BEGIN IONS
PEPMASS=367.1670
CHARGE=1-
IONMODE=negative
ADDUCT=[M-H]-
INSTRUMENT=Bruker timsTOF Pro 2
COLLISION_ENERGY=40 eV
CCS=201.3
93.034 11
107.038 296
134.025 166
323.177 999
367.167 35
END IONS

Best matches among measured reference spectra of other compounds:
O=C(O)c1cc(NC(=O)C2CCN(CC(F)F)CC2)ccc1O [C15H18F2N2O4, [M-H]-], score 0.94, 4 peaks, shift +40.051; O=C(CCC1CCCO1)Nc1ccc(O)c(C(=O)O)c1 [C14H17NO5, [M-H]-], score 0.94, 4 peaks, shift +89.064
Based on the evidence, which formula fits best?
C21H24N2O4
Label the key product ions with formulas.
323.177 C20H23N2O2-; 134.025 C7H4NO2-; 107.038 C6H5NO-
SMILES:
CC1(C(=O)Nc2ccc(O)c(C(=O)O)c2)CCN(Cc2ccccc2)CC1
